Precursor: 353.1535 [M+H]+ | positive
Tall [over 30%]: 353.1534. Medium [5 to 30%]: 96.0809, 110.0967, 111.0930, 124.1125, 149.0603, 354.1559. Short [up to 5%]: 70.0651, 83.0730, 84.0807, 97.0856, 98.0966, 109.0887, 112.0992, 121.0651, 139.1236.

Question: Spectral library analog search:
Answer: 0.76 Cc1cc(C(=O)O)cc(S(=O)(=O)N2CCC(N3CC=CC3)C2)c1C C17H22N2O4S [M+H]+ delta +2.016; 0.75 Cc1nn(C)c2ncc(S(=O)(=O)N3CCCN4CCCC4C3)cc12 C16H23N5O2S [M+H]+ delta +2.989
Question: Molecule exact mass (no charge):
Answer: 352.1457
Question: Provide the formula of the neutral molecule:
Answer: C17H24N2O4S
Question: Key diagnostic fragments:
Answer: 70.0651 = pyrrolinium (proline/pyrrolidine immonium)
Question: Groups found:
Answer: carboxylic acid, tertiary amine, sulfonamide, benzene ring, pyrrolidine
Question: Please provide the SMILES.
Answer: S(=O)(=O)(c1cc(C(=O)O)cc(C)c1C)N1CCC(N2CCCC2)C1
Question: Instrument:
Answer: Bruker timsTOF Pro 2
Question: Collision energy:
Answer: 20/40/60 eV combined
Question: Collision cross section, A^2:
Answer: 181.1
